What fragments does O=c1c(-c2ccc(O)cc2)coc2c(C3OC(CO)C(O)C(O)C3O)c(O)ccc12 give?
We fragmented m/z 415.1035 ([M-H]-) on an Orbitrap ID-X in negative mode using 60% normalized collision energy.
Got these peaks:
133.029	2	C8H5O2-
223.076	5	C15H11O2-
224.047	3	C14H8O3-
237.055	2	C15H9O3-
239.071	3	C15H11O3-
253.050	4	C15H9O4-
267.065	100	C16H11O4-
277.050	10	C17H9O4-
295.060	2	C17H11O5-
